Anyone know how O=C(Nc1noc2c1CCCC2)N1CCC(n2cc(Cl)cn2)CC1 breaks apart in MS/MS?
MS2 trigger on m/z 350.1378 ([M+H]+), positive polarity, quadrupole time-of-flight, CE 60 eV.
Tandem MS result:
67.0550;37 C5H7+,
77.0394;29,
80.0501;21 C5H6N+,
81.0452;19 C4H5N2+,
84.0811;100 C5H10N+,
92.0502;15 C6H6N+,
94.0654;42 C6H8N+,
103.0061;53 C3H4ClN2+,
109.0398;32 C5H5N2O+,
115.0062;27 C4H4ClN2+,
123.0551;13 C6H7N2O+,
165.0662;49 C8H9N2O2+
CCS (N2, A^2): 184.5
